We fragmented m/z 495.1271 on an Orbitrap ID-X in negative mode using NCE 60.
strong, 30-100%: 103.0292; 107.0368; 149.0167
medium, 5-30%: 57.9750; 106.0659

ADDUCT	[M+Cl]-
FORMULA	C25H24N4O3S
PRECURSOR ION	C25H24ClN4O3S-
SMILES	COc1ccc(N2C(=O)C(CC(=O)Nc3cccc(C)c3)N(Cc3ccncc3)C2=S)cc1
